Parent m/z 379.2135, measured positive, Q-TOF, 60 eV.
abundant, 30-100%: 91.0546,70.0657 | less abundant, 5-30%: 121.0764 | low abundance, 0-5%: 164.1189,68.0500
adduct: [M+H]+
neutral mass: 378.2056
formula: C22H26N4O2
precursor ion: C22H27N4O2+
diagnostic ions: 91.0546 = benzyl/tropylium; 70.0657 = pyrrolinium (proline/pyrrolidine immonium)
rdbe: 12
smiles: O=C(C1CCCN1C(=O)Cc1ccccc1)N1CCN(c2ccccn2)CC1
name: 2-phenyl-1-{2-[4-(pyridin-2-yl)piperazine-1-carbonyl]pyrrolidin-1-yl}ethan-1-one
